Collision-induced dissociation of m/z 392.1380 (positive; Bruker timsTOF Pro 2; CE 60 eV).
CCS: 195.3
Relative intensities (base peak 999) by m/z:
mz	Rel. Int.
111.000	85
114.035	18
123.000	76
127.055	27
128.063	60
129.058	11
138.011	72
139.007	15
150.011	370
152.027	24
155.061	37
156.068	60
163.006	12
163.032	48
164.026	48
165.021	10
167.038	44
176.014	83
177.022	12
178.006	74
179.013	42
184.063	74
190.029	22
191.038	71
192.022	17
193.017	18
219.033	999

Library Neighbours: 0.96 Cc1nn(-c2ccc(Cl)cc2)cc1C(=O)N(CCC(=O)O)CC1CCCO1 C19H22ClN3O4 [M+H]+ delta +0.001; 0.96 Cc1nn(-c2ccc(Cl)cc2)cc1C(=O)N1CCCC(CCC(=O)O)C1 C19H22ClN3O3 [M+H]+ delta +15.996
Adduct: [M+H]+
Formula: C19H22ClN3O4
Fragments: 219.033 C11H8ClN2O+, 191.038 C10H8ClN2+, 156.068 C10H8N2+, 155.061 C10H7N2+, 111.000 C6H4Cl+
Groups: carboxylic acid; amide; benzene ring; pyrazole; aryl chloride
Name: 3-{1-[1-(4-chlorophenyl)-3-methyl-1H-pyrazol-4-yl]-N-(oxan-4-yl)formamido}propanoic acid
Smiles: Cc1nn(-c2ccc(Cl)cc2)cc1C(=O)N(CCC(=O)O)C1CCOCC1
